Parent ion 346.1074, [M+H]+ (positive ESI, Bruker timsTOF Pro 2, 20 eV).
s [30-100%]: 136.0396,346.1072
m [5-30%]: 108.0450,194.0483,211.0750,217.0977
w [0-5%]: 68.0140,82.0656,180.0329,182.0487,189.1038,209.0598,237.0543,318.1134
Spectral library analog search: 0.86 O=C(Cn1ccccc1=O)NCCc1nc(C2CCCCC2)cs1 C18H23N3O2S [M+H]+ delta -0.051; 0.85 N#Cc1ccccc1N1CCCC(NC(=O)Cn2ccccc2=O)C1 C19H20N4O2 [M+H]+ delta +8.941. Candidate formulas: C13H25ClFNO2S2 (+0.6 ppm), C11H13F2N7O4 (+1.2 ppm), C16H16ClN5O2 (+2.5 ppm); 79 CHNOPSFCl formulas within 10 ppm. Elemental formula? C16H16ClN5O2. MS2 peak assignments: 217.0977 C12H13N2O2+; 194.0483 C9H9ClN3+; 136.0396 C7H6NO2+; 108.0450 C6H6NO+. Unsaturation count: 11. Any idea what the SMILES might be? O=C(c1conc1C1CC1)N1CC2CC1CN2c1ncc(Cl)cn1.
